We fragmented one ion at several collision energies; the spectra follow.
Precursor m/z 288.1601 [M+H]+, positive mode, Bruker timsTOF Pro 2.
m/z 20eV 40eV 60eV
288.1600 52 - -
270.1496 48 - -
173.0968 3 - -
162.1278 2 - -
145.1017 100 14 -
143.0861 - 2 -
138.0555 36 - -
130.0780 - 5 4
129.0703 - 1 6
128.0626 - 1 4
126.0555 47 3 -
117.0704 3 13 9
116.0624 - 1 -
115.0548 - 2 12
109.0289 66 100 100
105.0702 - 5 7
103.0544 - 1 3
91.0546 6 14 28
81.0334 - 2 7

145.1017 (C11H13+) dominates at low energy and 109.0289 (C6H5O2+) at high energy.
Major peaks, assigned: 270.1496 C17H20NO2+; 145.1017 C11H13+; 138.0555 C7H8NO2+; 126.0555 C6H8NO2+; 117.0704 C9H9+; 115.0548 C9H7+; 109.0289 C6H5O2+; 91.0546 C7H7+
What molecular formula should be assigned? C17H21NO3
Compound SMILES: Cc1ccoc1C(=O)NCC(C)(CO)Cc1ccccc1
Which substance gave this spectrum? N-(2-benzyl-3-hydroxy-2-methylpropyl)-3-methylfuran-2-carboxamide
